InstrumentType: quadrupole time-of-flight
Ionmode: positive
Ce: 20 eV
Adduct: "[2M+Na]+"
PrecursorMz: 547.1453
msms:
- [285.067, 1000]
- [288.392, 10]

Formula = C13H14N2O2S
